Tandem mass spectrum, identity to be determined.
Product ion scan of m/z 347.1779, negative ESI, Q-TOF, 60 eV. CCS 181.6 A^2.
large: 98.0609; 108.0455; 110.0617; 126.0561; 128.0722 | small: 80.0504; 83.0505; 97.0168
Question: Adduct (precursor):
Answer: [M-H]-
Question: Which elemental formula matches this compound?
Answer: C19H25FN2O3
Question: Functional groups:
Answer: amide, benzene ring, aryl fluoride
Question: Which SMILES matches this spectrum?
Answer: NC(=O)C1(CNC(=O)C2(c3ccc(F)cc3)CCCC2)CCOCC1
Question: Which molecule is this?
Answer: 4-({[1-(4-fluorophenyl)cyclopentyl]formamido}methyl)oxane-4-carboxamide
